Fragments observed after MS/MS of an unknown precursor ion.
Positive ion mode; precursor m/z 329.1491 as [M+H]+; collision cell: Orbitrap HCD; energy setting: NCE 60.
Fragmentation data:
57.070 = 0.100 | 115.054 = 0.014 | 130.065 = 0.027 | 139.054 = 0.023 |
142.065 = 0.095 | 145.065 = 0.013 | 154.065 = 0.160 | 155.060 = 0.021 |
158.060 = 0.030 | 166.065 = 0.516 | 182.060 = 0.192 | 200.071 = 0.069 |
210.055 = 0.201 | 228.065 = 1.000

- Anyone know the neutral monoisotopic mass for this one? 328.1423
- How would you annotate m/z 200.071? C12H10NO2+
- What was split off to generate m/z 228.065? C5H11NO
- What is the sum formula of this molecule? C18H20N2O4
- How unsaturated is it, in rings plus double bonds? 10
- Assign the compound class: Pyridines and derivatives / Pyridinecarboxylic acids and derivatives
- Best-matching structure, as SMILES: CC(C)CC(=O)n1cc(C(N)=O)c(=O)cc1C(O)c1ccccc1
